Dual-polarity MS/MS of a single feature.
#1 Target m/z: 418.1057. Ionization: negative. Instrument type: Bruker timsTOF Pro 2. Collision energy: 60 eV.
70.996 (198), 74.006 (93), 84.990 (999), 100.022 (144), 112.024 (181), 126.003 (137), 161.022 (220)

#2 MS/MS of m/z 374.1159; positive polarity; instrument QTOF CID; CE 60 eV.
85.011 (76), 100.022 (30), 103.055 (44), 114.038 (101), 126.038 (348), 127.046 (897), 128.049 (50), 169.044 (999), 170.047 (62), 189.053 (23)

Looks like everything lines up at 373.1075 from 418.1057 as [M+HCOO]-, 373.1086 from 374.1159 as [M+H]+ neutral.
- Write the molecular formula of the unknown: C16H18F3N3O2S
- Fragment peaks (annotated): from the [M+H]+ precursor, 126.038 C6H8NS+; 114.038 C5H8NS+
- Structure, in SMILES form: Cc1nc(C)c(CNC(=O)NC(C)c2ccc(OC(F)(F)F)cc2)s1
- Title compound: 3-[(2,4-dimethyl-1,3-thiazol-5-yl)methyl]-1-[(1S)-1-[4-(trifluoromethoxy)phenyl]ethyl]urea
